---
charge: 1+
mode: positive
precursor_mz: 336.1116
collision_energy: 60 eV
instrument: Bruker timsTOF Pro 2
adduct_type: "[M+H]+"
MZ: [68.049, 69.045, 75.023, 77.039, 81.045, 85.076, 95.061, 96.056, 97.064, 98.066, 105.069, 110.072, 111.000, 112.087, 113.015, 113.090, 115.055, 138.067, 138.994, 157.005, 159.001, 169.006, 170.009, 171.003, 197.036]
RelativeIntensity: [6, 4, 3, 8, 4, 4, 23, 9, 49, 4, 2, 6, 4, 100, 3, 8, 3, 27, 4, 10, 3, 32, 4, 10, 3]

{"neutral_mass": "335.1037", "precursor_ion": "C16H19ClN3O3+", "fragments": "169.006 C8H6ClO2+; 157.005 C7H6ClO2+; 138.067 C6H8N3O+; 112.087 C5H10N3+; 110.072 C5H8N3+; 96.056 C4H6N3+; 95.061 C5H7N2+; 77.039 C6H5+", "diagnostic_ions": "77.039 = phenyl", "formula": "C16H18ClN3O3", "rdbe": "9", "groups": "amide; benzene ring; pyrazole; aryl chloride", "smiles": "Cc1cc(NC(=O)Cc2cc(Cl)c3c(c2)OCCCO3)n(C)n1"}
